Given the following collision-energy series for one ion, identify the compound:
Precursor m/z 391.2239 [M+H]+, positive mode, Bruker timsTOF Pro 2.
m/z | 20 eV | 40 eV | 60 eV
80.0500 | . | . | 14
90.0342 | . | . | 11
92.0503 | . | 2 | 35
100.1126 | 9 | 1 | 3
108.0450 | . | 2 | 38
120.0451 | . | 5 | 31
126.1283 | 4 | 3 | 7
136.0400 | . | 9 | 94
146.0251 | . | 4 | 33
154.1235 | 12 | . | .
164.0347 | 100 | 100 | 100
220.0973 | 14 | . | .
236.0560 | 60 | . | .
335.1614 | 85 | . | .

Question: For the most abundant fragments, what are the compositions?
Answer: 335.1614 C17H23N2O5+; 236.0560 C11H10NO5+; 220.0973 C12H14NO3+; 164.0347 C8H6NO3+; 154.1235 C9H16NO+; 146.0251 C8H4NO2+; 136.0400 C7H6NO2+; 120.0451 C7H6NO+
Question: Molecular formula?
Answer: C21H30N2O5
Question: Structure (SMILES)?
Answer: CC1CCN(C(=O)C(C)OC(=O)c2cccc(NC(=O)OC(C)(C)C)c2)CC1
